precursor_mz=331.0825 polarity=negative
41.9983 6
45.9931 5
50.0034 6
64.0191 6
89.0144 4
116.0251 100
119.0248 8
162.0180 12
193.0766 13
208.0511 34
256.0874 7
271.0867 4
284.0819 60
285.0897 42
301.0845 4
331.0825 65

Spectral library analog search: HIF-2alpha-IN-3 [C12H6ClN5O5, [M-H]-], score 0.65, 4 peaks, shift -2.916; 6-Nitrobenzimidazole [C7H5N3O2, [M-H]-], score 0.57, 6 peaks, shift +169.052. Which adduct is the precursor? [M-H]-. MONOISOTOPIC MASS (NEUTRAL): 332.0909. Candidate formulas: C12H13N8O2P (-0.4 ppm), C18H12N4O3 (-3.5 ppm), C16H11F3N4O (+3.9 ppm); 42 CHNOPSFCl formulas within 5 ppm. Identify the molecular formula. C18H12N4O3. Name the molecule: 10074-G5. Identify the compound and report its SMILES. c1ccc(Nc2ccc([N+](=O)[O-])c3nonc23)c(-c2ccccc2)c1. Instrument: Orbitrap ID-X. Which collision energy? merged NCE 20/30/60.
